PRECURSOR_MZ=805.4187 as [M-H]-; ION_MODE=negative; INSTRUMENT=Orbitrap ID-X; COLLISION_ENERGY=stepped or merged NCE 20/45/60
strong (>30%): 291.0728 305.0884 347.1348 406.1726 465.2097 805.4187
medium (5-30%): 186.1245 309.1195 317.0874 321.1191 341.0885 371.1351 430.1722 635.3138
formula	C42H56F2N8O6
name	Birinapant
smiles	CCC(NC(=O)C(C)NC)C(=O)N1CC(O)CC1Cc1c(-c2[nH]c3cc(F)ccc3c2CC2CC(O)CN2C(=O)C(CC)NC(=O)C(C)NC)[nH]c2cc(F)ccc12
